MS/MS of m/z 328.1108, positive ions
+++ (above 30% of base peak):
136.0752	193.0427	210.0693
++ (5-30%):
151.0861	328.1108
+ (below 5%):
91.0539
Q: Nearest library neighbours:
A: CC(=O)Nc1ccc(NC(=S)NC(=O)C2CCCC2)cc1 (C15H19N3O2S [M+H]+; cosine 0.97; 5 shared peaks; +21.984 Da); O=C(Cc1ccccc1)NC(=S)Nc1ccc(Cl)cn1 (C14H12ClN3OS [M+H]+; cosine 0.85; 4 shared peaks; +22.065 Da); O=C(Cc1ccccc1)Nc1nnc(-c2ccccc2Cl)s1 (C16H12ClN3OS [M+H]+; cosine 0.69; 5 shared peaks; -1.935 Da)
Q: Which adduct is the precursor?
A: [M+H]+
Q: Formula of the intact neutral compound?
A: C17H17N3O2S
Q: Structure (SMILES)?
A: CC(=O)Nc1cccc(NC(=S)NC(=O)Cc2ccccc2)c1
Q: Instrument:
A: Orbitrap ID-X
Q: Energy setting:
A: NCE 15
